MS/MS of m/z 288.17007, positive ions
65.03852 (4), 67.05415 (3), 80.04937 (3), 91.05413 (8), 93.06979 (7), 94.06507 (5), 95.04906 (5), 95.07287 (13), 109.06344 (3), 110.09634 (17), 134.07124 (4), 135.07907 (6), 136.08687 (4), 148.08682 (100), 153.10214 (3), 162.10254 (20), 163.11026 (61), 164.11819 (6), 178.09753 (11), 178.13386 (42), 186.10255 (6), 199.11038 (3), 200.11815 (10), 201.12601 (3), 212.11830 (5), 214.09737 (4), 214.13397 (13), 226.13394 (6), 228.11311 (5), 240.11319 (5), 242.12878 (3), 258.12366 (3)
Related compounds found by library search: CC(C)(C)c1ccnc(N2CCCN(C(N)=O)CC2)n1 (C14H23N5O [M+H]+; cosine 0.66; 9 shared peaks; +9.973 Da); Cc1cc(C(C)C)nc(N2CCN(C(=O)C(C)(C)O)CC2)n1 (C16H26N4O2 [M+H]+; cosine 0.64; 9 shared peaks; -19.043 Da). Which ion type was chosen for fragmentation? [M+H]+. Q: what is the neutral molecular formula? C16H21N3O2. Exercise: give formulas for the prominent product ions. 214.13397 C13H16N3+, 178.13386 C10H16N3+, 178.09753 C9H12N3O+, 163.11026 C9H13N3+, 162.10254 C9H12N3+, 148.08682 C8H10N3+, 110.09634 C7H12N+, 95.07287 C6H9N+. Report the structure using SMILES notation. CC(C)(C)c1ccnc(N2CCOC(c3ccco3)C2)n1. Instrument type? Orbitrap ID-X. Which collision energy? NCE 60%.
